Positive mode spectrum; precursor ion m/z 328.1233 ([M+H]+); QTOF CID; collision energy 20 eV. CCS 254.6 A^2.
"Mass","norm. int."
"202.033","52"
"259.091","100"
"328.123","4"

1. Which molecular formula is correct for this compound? C16H17N5OS
2. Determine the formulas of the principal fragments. 259.091 C14H15N2OS+; 202.033 C11H8NOS+
3. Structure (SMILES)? Cc1nc(-c2ccc(C(=O)NCCCn3cncn3)cc2)cs1
